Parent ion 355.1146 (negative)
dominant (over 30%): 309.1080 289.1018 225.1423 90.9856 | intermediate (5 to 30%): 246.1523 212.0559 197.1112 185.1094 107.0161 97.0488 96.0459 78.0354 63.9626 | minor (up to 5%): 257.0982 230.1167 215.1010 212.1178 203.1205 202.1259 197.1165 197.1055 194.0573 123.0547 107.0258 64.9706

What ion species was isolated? [M+HCOO]-. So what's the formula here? C12H20F2N2O3S. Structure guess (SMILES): O=C(CN1CCCS1(=O)=O)NCC1CCC(F)(F)CC1. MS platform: Bruker timsTOF Pro 2. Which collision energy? 40 eV. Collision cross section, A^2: 177.5.
